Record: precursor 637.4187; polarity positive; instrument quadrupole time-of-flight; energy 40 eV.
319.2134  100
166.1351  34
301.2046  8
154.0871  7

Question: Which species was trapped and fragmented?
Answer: [2M+H]+
Question: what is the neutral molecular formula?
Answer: C17H26N4O2
Question: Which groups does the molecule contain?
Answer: amide, lactam, pyrazole
Question: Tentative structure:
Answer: C1CC(=O)NC1(C)CCC(=O)N1Cc2cn[nH]c2CC(C)(C)C1
